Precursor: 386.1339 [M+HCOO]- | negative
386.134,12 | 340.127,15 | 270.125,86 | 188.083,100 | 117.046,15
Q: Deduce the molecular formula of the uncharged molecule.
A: C16H18F3N3O2
Q: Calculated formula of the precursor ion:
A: C17H19F3N3O4-
Q: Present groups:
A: amide, alcohol, benzene ring, piperidine, imidazole, trifluoromethyl
Q: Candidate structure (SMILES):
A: CC(C(=O)N1CCC(O)(C(F)(F)F)CC1)n1cnc2ccccc21
Q: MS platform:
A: Bruker timsTOF Pro 2
Q: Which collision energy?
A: 20/40/60 eV combined
Q: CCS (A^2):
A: 181.9
